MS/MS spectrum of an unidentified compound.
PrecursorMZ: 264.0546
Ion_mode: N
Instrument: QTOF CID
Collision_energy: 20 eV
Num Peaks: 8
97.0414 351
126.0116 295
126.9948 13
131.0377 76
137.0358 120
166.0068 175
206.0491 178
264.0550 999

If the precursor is [M-H]-, then M = 264.0546 + 1.0073 = 265.0619 Da.
With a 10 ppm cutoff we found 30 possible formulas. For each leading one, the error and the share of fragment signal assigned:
C12H12ClN3O2 +0.3 ppm, 100%
C11H12N3O3P +0.9 ppm, 100%
C7H9F2N5O4 -1.4 ppm, 100%
C10H8FN5O3 +2.9 ppm, 100%
Fragment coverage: C12H12ClN3O2 equals C11H12N3O3P. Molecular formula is C12H12ClN3O2 (+0.3 ppm, RDBE 8).
Observed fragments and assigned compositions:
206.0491 C10H9ClN3-, loss of C2H2O2
166.0068 C8H5ClNO-, loss of C4H6N2O
137.0358 C6H5N2O2-, loss of C6H6ClN
126.0116 C6H5ClN-, loss of C6H6N2O2
97.0414 C4H5N2O-, loss of C8H6ClNO
Bond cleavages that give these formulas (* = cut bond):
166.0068 *CC(=O)Nc1cccc(Cl)c1
137.0358 *C(=O)COc1cnn(C)c1
126.0116 *Nc1cccc(Cl)c1
97.0414 *Oc1cnn(C)c1
Output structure n1cc(OCC(=O)Nc2cccc(Cl)c2)cn1C, formula C12H12ClN3O2.
